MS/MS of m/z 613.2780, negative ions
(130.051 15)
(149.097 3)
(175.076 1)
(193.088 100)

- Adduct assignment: [2M-H]-
- State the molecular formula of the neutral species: C16H21NO5
- Candidate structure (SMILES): CCOc1ccc(CCC(=O)N2CCOCC2C(=O)O)cc1
- Known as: 4-[3-(4-ethoxyphenyl)propanoyl]morpholine-3-carboxylic acid
- Instrument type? Bruker timsTOF Pro 2
- Collision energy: 60 eV
- CCS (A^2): 237.1
